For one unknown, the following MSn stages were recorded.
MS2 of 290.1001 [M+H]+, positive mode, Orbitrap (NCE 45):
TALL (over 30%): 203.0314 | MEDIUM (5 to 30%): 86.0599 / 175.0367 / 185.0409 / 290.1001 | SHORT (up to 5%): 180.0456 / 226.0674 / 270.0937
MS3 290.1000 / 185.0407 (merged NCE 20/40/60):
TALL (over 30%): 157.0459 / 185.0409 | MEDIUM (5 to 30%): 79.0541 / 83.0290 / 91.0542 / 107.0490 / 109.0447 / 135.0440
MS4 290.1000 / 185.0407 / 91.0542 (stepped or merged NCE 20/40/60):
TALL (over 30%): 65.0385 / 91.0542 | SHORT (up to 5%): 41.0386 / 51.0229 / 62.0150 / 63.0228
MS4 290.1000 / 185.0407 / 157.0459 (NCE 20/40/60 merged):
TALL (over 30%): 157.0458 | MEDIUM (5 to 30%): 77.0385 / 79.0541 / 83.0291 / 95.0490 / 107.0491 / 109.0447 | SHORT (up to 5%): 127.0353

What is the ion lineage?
C13H15F3NO3+, minus C4H8FNO gives C9H7F2O2+, minus C2F2O2 gives C7H7+
C13H15F3NO3+, minus C4H8FNO gives C9H7F2O2+, minus CO gives C8H7F2O+
FORMULA	C13H14F3NO3
SMILES	O=C(O)c1ccc(CN2CCOCC2)c(C(F)(F)F)c1
